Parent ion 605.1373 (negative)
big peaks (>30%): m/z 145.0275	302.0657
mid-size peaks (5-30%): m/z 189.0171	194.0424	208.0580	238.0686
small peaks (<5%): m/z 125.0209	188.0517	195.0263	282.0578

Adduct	[2M-H]-
Formula	C13H12F3NO4
Fragments	238.0686 C12H10F2NO2-; 208.0580 C11H8F2NO-; 145.0275 C7H4F3-
Smiles	O=C(O)C1COCCN1C(=O)c1ccc(C(F)F)cc1F
Instrument	Bruker timsTOF Pro 2
Collision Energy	20/40/60 eV combined
Ccs	220.0
